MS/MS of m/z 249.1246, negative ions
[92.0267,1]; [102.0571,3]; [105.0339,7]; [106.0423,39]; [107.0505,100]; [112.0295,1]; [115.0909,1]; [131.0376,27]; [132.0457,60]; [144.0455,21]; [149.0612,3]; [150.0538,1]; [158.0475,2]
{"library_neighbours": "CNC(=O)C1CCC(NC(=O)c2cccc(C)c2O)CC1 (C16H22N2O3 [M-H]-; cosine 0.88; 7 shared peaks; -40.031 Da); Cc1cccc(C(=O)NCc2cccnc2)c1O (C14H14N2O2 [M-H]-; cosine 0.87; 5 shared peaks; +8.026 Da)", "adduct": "[M-H]-", "candidate_formulas": "C13H18N2O3 (+0.5 ppm), C7H19N6O2P (+4.7 ppm), C13H21ClF2 (+7.6 ppm), C11H15FN6 (-9.4 ppm); 9 CHNOPSFCl formulas within 10 ppm", "formula": "C13H18N2O3", "smiles": "c1(O)c(C)cccc1C(=O)NC(CC)C(=O)NC", "name": "2-[(2-hydroxy-3-methylphenyl)formamido]-N-methylbutanamide", "instrument": "Bruker timsTOF Pro 2", "collision_energy": "60 eV", "ccs": "159.8"}
